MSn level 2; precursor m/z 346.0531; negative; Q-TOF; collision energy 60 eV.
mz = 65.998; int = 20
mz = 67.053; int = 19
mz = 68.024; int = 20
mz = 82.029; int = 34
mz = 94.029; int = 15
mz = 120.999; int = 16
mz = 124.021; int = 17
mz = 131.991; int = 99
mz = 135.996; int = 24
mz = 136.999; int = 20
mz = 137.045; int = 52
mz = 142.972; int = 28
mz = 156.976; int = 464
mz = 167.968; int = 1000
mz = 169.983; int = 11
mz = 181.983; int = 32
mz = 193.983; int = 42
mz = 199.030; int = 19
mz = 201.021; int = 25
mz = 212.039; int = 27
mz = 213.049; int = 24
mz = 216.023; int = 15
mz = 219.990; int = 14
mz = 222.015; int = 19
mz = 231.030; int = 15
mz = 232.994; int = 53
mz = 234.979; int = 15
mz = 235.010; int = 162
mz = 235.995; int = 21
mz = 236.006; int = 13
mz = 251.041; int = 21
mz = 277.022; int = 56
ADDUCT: [M-H]-
FORMULA: C15H14ClN5OS
FRAGMENTS: 235.010 C11H8ClN2S-; 167.968 C7H3ClNS-; 131.991 C7H2NS-
GROUPS: amide, benzene ring, piperidine, thiazole, aryl chloride
SMILES: c12ccc(Cl)cc1nc(C1CCN(C(=O)c3c[nH]nn3)CC1)s2
NAME: 5-chloro-2-[1-(1H-1,2,3-triazole-4-carbonyl)piperidin-4-yl]-1,3-benzothiazole
